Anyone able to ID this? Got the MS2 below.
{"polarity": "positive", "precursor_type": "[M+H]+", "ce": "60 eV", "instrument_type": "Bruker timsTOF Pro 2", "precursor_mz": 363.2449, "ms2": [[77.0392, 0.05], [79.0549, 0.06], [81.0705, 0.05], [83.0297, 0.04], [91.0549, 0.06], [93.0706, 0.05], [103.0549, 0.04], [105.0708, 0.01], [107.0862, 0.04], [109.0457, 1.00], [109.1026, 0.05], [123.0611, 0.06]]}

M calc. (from [M+H]+): 363.2449 - 1.0073 = 362.2376 Da
formula_candidates=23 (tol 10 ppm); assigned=C21H31FN2O2; error=+1.8 ppm; rdbe=7
Fragment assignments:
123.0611 C8H8F+, loss of C13H24N2O2
109.1026 C8H13+, loss of C13H19FN2O2
109.0457 C7H6F+, loss of C14H26N2O2; fluorobenzyl
81.0705 C6H9+, loss of C15H23FN2O2
Pretty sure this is c1(C(C)(C)CNC(=O)NC2CCC3(CCOCC3)CC2)cccc(F)c1 - formula checks out as C21H31FN2O2.
